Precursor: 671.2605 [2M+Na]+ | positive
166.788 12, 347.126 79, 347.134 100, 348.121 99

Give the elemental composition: C15H21ClN4O2. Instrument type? Bruker timsTOF Pro 2. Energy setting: 60 eV. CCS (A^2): 260.5.
